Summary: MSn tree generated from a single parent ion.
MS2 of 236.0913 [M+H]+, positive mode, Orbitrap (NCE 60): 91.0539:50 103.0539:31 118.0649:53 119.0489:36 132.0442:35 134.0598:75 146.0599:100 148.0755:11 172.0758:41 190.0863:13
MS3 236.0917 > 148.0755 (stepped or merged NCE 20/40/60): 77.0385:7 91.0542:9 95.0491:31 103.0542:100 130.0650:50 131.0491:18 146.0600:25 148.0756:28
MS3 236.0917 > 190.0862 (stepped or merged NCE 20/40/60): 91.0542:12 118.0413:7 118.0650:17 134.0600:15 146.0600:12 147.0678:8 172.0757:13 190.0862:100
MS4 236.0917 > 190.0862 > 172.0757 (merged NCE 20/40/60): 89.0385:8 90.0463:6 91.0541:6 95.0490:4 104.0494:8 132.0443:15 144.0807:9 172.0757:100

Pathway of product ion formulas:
C12H14NO4+ -(C3H4O3)-> C9H10NO+
C12H14NO4+ -(CH2O2)-> C11H12NO2+ -(H2O)-> C11H10NO+
{"formula": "C12H13NO4", "smiles": "CC(O)(CN1Cc2ccccc2C1=O)C(=O)O"}
